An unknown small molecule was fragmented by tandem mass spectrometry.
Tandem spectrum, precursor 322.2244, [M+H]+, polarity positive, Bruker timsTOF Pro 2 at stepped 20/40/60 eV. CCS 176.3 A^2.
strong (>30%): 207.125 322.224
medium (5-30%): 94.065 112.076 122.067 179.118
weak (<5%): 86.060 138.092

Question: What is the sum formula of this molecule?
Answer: C16H27N5O2
Question: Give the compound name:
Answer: N-[2-(2,2-dimethylmorpholin-4-yl)ethyl]-N-methyl-4,5,6,7-tetrahydro-1H-1,2,3-benzotriazole-5-carboxamide
Question: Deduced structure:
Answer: CN(CCN1CCOC(C)(C)C1)C(=O)C1CCc2[nH]nnc2C1
